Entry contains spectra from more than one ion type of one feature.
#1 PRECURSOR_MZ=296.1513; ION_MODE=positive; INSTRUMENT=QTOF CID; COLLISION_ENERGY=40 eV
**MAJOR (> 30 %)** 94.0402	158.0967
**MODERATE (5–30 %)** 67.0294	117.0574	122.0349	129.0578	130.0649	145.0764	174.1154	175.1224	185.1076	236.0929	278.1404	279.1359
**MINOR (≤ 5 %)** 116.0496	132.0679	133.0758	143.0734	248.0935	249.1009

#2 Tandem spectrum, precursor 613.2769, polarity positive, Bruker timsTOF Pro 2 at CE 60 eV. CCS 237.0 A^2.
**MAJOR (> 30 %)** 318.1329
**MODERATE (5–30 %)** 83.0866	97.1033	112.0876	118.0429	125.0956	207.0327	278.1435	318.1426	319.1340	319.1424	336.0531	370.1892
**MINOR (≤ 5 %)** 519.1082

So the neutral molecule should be 295.1440 from 296.1513 as [M+H]+; 295.1438 from 613.2769 as [2M+Na]+.
1. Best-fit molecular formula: C16H17N5O
2. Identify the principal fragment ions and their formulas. from the [2M+Na]+ precursor, 318.1329 C16H17N5NaO+
3. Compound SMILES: c1cc2cc(NC(=O)c3nccnc3N)ccc2n1CCC
